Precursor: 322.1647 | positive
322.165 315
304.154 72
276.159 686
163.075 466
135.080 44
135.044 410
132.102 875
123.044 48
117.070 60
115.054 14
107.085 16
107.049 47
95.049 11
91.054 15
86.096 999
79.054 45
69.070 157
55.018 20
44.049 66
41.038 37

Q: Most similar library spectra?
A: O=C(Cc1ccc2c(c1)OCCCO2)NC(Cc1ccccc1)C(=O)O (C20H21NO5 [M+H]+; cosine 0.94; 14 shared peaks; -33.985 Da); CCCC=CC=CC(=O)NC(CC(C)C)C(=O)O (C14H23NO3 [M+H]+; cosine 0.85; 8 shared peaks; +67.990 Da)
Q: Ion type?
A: [M+H]+
Q: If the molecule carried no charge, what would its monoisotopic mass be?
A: 321.1576
Q: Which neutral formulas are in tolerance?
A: C17H23NO5 (-0.6 ppm), C13H19F4N5 (-0.7 ppm), C10H23N7O3S (-2.8 ppm), C14H24FNO6 (-4.2 ppm), C10H20FN7O4 (+4.2 ppm); 14 CHNOPSFCl formulas within 5 ppm
Q: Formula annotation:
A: C17H23NO5
Q: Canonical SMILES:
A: CCC(C)C(NC(=O)Cc1ccc2c(c1)OCCCO2)C(=O)O
Q: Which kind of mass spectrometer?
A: Orbitrap ID-X
Q: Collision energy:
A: merged NCE 15/20/60
